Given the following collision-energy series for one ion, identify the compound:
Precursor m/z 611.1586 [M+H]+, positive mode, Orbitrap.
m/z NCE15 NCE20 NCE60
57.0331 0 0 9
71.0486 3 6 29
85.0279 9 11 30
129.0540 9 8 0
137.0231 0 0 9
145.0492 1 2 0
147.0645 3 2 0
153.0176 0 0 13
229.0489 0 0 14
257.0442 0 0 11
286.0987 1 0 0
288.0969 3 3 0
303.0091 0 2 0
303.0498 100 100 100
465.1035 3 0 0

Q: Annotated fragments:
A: 303.0498 C15H11O7+, 257.0442 C14H9O5+, 153.0176 C7H5O4+, 85.0279 C4H5O2+, 71.0486 C4H7O+
Q: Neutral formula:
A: C27H30O16
Q: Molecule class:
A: Phenylpropanoids and polyketides > Flavonoids > Flavonoid glycosides
Q: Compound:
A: RUTIN
Q: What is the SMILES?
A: c1(O)cc(O)cc2oc(-c3ccc(O)c(O)c3)c(OC3OC(COC4OC(C)C(O)C(O)C4O)C(O)C(O)C3O)c(=O)c12
